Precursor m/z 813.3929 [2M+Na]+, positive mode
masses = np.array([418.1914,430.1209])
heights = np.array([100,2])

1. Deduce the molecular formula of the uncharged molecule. C20H27F2N3O3
2. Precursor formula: C40H54F4N6NaO6+
3. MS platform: Bruker timsTOF Pro 2
4. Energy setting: 40 eV
5. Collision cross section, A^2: 281.9
